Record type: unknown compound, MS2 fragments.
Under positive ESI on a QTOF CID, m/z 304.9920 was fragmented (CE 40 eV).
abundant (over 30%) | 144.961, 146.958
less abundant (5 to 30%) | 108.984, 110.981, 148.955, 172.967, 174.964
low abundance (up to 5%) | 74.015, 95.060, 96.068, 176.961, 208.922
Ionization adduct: [M+H]+
Deduce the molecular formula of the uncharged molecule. C11H10Cl2N2O2S
Deduced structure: Cc1cc(C)n(S(=O)(=O)c2ccc(Cl)c(Cl)c2)n1
